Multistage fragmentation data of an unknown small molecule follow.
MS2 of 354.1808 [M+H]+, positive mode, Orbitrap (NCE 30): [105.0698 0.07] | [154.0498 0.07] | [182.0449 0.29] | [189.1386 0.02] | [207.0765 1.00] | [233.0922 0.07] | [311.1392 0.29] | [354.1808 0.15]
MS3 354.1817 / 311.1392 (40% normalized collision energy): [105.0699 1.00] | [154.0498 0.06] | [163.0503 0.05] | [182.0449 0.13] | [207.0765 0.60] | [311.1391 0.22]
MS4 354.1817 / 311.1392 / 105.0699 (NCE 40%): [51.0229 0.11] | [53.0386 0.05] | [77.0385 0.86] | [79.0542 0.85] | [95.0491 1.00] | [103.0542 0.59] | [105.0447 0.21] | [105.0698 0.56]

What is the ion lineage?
C20H24N3O3+, minus C2H5N gives C18H19N2O3+, minus C10H10N2O3 gives C8H9+
- Determine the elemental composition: C20H23N3O3
- Suggested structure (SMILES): O=C(c1ccc2c(n1)OCCO2)N1CCN(CCc2ccccc2)CC1
